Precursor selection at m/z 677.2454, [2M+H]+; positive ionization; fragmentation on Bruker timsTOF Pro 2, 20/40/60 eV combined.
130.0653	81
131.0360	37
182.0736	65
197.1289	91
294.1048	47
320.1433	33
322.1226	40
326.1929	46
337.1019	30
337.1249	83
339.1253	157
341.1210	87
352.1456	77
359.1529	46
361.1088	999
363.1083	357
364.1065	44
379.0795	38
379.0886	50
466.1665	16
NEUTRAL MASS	338.1186
FORMULA	C20H19ClN2O
FRAGMENTS	339.1253 C20H20ClN2O+; 182.0736 C10H13ClN+; 130.0653 C9H8N+
DIAGNOSTIC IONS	130.0653 = indolylmethyl (quinolinium)
SMILES	O=C(Cc1c[nH]c2ccccc12)NCC1(c2cccc(Cl)c2)CC1
